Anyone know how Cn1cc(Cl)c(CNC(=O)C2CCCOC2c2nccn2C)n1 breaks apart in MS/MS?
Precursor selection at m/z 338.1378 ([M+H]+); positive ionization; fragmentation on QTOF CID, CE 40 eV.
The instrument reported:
strong (>30%): 193.098 [C10H13N2O2+] 167.119 [C9H15N2O+]
medium (5-30%): 175.087 [C10H11N2O+] 165.103 [C9H13N2O+] 165.067 [C8H9N2O2+] 149.108 [C9H13N2+] 149.072 [C8H9N2O+] 147.093 133.077 [C8H9N2+] 129.022 [C5H6ClN2+] 122.084 [C7H10N2+] 121.077 [C7H9N2+] 111.045 [C6H7O2+] 109.040 [C5H5N2O+] 95.061 [C5H7N2+]
weak (<5%): 120.069 [C7H8N2+]
